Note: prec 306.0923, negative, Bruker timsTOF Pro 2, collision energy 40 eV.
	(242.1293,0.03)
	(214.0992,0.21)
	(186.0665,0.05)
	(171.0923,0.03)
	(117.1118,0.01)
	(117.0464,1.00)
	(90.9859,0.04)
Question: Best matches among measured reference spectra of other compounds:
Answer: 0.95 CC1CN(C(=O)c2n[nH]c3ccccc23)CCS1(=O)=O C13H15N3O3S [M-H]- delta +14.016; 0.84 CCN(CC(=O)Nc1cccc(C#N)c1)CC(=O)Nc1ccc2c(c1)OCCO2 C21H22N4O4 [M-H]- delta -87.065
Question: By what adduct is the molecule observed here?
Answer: [M-H]-
Question: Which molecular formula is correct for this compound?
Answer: C14H17N3O3S
Question: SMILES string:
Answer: CC1(C)CN(C(=O)c2n[nH]c3ccccc23)CCS1(=O)=O
